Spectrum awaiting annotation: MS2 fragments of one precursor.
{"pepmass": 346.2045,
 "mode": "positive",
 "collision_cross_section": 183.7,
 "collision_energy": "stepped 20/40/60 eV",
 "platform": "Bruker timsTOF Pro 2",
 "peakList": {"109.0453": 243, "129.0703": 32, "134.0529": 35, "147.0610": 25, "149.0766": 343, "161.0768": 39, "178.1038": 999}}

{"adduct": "[M+H]+", "formula": "C18H24FN5O", "groups": "tertiary amine; benzene ring; pyrrolidine; aryl fluoride", "smiles": "Fc1cccc(C2CCCN2Cc2nnnn2CC2CCOCC2)c1"}
